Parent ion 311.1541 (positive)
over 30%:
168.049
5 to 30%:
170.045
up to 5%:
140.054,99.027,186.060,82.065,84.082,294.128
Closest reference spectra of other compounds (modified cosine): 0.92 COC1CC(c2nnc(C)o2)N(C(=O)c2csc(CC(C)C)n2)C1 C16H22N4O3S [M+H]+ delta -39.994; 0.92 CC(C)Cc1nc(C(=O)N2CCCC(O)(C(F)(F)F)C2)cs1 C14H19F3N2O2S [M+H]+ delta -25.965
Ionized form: [M+H]+
Uncharged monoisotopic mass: 310.1463
What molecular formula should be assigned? C14H22N4O2S
Formula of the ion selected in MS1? C14H23N4O2S+
Best-matching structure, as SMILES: CC(C)Cc1nc(C(=O)N2CCC(NC(N)=O)CC2)cs1
Which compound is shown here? {1-[2-(2-methylpropyl)-1,3-thiazole-4-carbonyl]piperidin-4-yl}urea
MS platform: Bruker timsTOF Pro 2
CE: 40 eV
CCS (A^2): 168.3
